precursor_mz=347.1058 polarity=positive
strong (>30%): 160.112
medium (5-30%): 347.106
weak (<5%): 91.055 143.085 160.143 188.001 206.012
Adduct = [M+H]+
Neutral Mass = 346.0987
Candidate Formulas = C17H18N2O4S (-0.6 ppm), C10H24ClN4O3PS (-2.9 ppm), C11H21Cl2FN4O3 (+3.0 ppm); 48 CHNOPSFCl formulas within 5 ppm
Formula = C17H18N2O4S
Smiles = O=C(O)c1cncc(S(=O)(=O)N2CCC(Cc3ccccc3)C2)c1
Instrument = Orbitrap ID-X
Collision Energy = NCE 20%
